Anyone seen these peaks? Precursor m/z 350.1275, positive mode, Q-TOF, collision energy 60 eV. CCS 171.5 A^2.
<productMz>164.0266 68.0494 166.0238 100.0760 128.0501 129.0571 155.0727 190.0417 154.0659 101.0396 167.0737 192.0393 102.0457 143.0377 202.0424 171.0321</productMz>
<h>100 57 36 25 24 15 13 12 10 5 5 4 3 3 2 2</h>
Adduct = [M+H]+
Neutral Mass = 349.1193
Candidate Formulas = C10H26Cl2N5O2P (+0.3 ppm), C17H20ClN3O3 (+2.6 ppm), C15H16F5N3O (-3.2 ppm), C21H20NO2P (-8.4 ppm); 81 CHNOPSFCl formulas within 10 ppm
Formula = C17H20ClN3O3
Fragments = 164.0266 C9H7ClN+; 129.0571 C9H7N+; 128.0501 C9H6N+; 100.0760 C5H10NO+; 68.0494 C4H6N+
Groups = amide, methoxy, benzene ring, indole, pyrrolidine, aryl chloride
Smiles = C(Cn1ccc2cc(Cl)ccc21)C(=O)N1CC(OC)CC1C(N)=O
